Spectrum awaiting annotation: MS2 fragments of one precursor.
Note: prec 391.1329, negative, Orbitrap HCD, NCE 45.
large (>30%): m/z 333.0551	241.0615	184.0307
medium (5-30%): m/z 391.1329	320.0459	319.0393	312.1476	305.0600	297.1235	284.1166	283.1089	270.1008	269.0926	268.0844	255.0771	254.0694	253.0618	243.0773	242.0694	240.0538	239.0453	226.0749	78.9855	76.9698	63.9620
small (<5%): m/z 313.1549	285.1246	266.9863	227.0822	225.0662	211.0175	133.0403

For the [M-H]- case the neutral comes to 391.1329 + 1.0073 = 392.1402 Da.
5 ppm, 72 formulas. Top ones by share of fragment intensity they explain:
C16H28ClF3O3S +0.5 ppm, 98%
C17H26F2N2O2S2 -0.5 ppm, 96%
C19H24N2O5S -1.1 ppm, 99%
C17H18F2N6O3 -1.7 ppm, 86%
Rather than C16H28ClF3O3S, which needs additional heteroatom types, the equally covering C19H24N2O5S is selected (-1.1 ppm, RDBE 9).
Fragments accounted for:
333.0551 C15H13N2O5S-, loss of C4H10
319.0393 C14H11N2O5S-, loss of C5H12
305.0600 C14H13N2O4S-, loss of C5H10O
270.1008 C15H14N2O3-, loss of C4H9O2S
269.0926 C15H13N2O3-, loss of C4H10O2S
184.0307 C7H8N2O2S-, loss of C12H15O3
78.9855 CH3O2S-, loss of C18H20N2O3
76.9698 CHO2S-, loss of C18H22N2O3
63.9620 O2S-, loss of C19H23N2O3
Substructure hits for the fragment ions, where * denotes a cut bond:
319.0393 *Oc1ccc(C(=O)Nc2cccc(NS(C)(=O)=O)c2)cc1O*
270.1008 *Nc1cccc(NC(=O)c2ccc(O*)c(OCC)c2)c1
269.0926 *Nc1cccc(NC(=O)c2ccc(O*)c(OCC)c2)c1
184.0307 *Nc1cccc(NS(C)(=O)=O)c1
Result: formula C19H24N2O5S, SMILES CCCOc1ccc(C(=O)Nc2cccc(NS(C)(=O)=O)c2)cc1OCC
Exact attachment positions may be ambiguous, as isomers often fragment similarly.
